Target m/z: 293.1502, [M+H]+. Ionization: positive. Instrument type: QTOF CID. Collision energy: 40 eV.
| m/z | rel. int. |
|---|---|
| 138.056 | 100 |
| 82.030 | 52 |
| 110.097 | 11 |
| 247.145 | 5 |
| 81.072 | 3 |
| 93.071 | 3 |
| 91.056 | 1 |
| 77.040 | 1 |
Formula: C15H20N2O4
Smiles: CCc1onc(C)c1C(=O)N1CC2CCCC2(C(=O)O)C1
